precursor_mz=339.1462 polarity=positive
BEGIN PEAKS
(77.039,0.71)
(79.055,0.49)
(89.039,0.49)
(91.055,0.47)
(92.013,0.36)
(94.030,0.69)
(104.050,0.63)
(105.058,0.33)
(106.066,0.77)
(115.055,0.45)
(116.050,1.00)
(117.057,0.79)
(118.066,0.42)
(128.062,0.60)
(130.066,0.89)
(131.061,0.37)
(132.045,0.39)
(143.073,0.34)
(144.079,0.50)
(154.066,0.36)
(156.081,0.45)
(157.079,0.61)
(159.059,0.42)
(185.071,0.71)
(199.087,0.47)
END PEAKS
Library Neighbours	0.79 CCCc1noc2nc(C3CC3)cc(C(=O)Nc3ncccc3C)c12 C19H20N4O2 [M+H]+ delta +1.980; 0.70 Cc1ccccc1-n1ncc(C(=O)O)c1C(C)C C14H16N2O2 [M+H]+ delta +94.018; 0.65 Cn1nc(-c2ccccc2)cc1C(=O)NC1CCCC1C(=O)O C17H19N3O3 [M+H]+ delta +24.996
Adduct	[M+H]+
Candidate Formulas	C9H20FN8O3P (+2.7 ppm), C18H18N4O3 (+3.1 ppm), C18H18F4N2 (-5.0 ppm), C13H24FN2O5P (-5.2 ppm), C17H22O7 (+7.0 ppm); 51 CHNOPSFCl formulas within 10 ppm
Formula	C18H18N4O3
Groups	amide; pyridine
Smiles	CC(C)c1noc2nc(C3CC3)cc(C(=O)Nc3ncccc3O)c12
Instrument	Bruker timsTOF Pro 2
Collision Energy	60 eV
Ccs	188.2
